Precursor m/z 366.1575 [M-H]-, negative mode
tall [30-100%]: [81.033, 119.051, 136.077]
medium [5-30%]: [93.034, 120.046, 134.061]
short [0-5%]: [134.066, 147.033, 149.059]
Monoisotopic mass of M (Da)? 367.1644. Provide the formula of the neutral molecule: C19H21N5O3. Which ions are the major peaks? 136.077 C8H10NO-; 119.051 C8H7O-; 93.034 C6H5O-. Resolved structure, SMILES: c1ccc(C(C)(CO)NC(=O)Nc2ccn(Cc3ccccn3)n2)cc1O. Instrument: Bruker timsTOF Pro 2. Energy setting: 60 eV. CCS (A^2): 186.7.
